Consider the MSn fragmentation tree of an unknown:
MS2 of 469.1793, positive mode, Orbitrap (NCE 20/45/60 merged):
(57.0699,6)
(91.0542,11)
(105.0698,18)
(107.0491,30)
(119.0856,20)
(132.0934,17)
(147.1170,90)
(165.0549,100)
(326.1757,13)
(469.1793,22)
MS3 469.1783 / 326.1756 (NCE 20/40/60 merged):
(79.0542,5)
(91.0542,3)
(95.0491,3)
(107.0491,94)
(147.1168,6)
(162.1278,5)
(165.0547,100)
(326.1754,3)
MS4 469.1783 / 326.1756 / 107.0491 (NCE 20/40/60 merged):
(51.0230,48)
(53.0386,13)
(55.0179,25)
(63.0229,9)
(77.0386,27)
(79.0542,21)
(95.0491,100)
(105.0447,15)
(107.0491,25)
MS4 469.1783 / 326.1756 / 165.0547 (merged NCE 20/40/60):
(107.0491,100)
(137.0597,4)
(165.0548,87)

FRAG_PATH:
C25H29N2O5S+, minus C5H5NO2S gives C20H24NO3+, minus C13H17NO2 gives C7H7O+
C25H29N2O5S+, minus C5H5NO2S gives C20H24NO3+, minus C11H15N gives C9H9O3+
ADDUCT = [M+H]+
FORMULA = C25H28N2O5S
SMILES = CC(C)(C)c1ccc(CN(Cc2cccc(OCC(=O)O)c2)S(=O)(=O)c2cccnc2)cc1
NAME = Evatanepag
